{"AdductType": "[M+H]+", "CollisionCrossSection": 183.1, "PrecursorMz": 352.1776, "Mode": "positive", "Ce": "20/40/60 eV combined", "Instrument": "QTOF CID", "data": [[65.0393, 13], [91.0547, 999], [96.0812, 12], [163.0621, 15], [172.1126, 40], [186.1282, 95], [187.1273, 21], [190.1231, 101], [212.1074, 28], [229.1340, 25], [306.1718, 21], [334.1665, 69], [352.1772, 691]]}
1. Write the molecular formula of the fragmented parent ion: C19H22N5O2+
2. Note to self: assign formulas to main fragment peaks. 334.1665 C19H20N5O+; 190.1231 C12H16NO+; 186.1282 C13H16N+; 172.1126 C12H14N+; 91.0547 C7H7+
3. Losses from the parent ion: H2O (water) to 334.1665
4. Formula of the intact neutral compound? C19H21N5O2
5. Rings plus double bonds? 12
6. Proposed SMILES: c1ccccc1CN1CCCC(O)(Cc2nc(-c3ccncn3)no2)C1
7. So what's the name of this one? 1-benzyl-3-{[3-(pyrimidin-4-yl)-1,2,4-oxadiazol-5-yl]methyl}piperidin-3-ol
